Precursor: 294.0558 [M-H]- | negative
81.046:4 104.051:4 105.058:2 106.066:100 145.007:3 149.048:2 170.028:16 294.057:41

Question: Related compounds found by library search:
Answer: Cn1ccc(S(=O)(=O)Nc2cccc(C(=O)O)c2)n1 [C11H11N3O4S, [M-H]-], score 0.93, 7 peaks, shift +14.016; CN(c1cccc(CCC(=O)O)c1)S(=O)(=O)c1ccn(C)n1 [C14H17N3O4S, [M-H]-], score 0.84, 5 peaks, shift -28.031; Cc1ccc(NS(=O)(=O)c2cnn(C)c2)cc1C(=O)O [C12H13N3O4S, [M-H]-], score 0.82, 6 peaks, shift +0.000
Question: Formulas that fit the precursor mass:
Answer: C12H13N3O4S (+1.4 ppm), C15H12F3NS (-4.0 ppm), C8H17F3NO3PS (+4.0 ppm); 51 CHNOPSFCl formulas within 10 ppm
Question: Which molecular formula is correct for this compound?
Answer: C12H13N3O4S
Question: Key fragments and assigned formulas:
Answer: 170.028 C7H8NO2S-; 106.066 C7H8N-; 104.051 C7H6N-
Question: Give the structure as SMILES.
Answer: Cc1ccc(NS(=O)(=O)c2ccn(C)n2)cc1C(=O)O
Question: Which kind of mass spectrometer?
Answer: Bruker timsTOF Pro 2
Question: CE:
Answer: stepped 20/40/60 eV
Question: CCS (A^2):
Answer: 159.2
